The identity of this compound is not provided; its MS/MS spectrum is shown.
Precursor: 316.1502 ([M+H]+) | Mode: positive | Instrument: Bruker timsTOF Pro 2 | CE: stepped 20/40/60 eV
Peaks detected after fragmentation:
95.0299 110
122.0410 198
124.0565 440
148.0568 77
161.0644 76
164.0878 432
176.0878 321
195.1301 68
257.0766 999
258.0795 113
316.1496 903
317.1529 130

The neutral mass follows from [M+H]+ as 316.1502 - 1.0073 = 315.1429 Da.
Accurate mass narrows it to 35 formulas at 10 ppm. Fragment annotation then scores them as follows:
C9H17F4N7O -0.5 ppm, 92%
C12H16F3N7 +3.2 ppm, 92%
C14H22FN3O2S +4.0 ppm, 92%
C14H22FN3O2S and C12H16F3N7 explain the fragments about equally well. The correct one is C14H22FN3O2S (+4.0 ppm, RDBE 5).
MS2 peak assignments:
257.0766 C11H14FN2O2S+, loss of C3H9N
176.0878 C11H11FN+, loss of C3H12N2O2S
164.0878 C10H11FN+, loss of C4H12N2O2S
124.0565 C7H7FN+, loss of C7H16N2O2S
122.0410 C7H5FN+, loss of C7H18N2O2S
Fragment-to-structure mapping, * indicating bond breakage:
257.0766 *S(=O)(=O)NCC1CCN(c2ccc(F)cc2)C1
176.0878 *CC1CCN(c2ccc(F)cc2)C1
164.0878 *C1CCN(c2ccc(F)cc2)C1
The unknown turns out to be ({[1-(4-fluorophenyl)pyrrolidin-3-yl]methyl}sulfamoyl)(propyl)amine; its formula is C14H22FN3O2S and its SMILES is C(C)CNS(=O)(=O)NCC1CCN(c2ccc(F)cc2)C1.
